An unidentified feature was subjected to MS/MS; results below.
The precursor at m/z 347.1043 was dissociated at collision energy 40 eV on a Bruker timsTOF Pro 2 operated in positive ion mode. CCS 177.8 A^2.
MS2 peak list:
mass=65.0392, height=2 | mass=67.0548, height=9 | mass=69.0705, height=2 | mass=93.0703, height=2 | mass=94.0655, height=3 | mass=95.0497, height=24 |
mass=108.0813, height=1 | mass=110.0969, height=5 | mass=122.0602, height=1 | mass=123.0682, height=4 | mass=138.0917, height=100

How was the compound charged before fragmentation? [M+H]+
Determine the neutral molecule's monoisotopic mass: 346.0963
The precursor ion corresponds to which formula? C15H18F3N2O2S+
Fragment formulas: 138.0917 C8H12NO+, 123.0682 C7H9NO+, 110.0969 C7H12N+, 95.0497 C6H7O+, 67.0548 C5H7+
Determine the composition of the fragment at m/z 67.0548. C5H7+
Lost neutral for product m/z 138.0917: C7H6F3NOS
Anyone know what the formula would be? C15H17F3N2O2S
Index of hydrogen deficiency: 7
Contained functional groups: amide; benzene ring; trifluoromethyl; alkyne
Q: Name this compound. 4-methyl-N-(2-{[oxo(phenyl)(trifluoromethyl)-lambda6-sulfanylidene]amino}ethyl)pent-2-ynamide
Compound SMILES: CC(C)C#CC(=O)NCCN=S(=O)(c1ccccc1)C(F)(F)F
